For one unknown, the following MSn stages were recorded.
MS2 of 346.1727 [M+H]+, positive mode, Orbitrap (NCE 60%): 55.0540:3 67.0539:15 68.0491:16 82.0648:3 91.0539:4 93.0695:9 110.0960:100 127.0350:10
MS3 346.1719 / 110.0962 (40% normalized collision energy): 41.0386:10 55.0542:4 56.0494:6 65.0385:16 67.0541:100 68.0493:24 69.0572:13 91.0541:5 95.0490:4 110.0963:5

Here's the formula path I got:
C19H22F2N3O+, minus C12H10F2N2O gives C7H12N+
Determine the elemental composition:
C19H21F2N3O
Assigned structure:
Cc1cnn(C2CC3CCC(C2)N3C(=O)Cc2ccc(F)cc2F)c1
